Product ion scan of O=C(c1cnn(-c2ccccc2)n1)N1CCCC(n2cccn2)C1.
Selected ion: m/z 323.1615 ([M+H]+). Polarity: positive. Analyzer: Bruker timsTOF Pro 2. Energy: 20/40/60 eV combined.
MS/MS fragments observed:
89.0389	6
116.0500	7	C8H6N+
117.0453	12	C7H5N2+
172.0513	100	C9H6N3O+
201.0778	4	C10H9N4O+
255.1253	49	C14H15N4O+
323.1618	29	C17H19N6O+
